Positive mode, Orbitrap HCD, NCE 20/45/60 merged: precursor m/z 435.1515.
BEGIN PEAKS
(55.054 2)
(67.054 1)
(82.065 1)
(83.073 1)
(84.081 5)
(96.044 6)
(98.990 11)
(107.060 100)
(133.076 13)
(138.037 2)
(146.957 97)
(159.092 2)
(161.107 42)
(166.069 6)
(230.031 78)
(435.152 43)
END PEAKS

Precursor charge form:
[M+H]+
Formula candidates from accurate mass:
C20H26N4O3S2 (-0.9 ppm), C16H29ClF2N2O5S (-2.7 ppm), C12H24F6N4O4S (+4.6 ppm); 114 CHNOPSFCl formulas within 5 ppm
Q: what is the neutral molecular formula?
C20H26N4O3S2
Fragment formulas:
230.031 C9H12NO2S2+, 161.107 C10H13N2+, 146.957 C4H3O2S2+, 133.076 C8H9N2+, 107.060 C6H7N2+, 96.044 C5H6NO+, 84.081 C5H10N+
Diagnostic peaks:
84.081 = tetrahydropyridinium (piperidine type)
SMILES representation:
C1CC(NC(=O)C2CCCCN2S(=O)(=O)c2cccs2)CCN1c1ccccn1
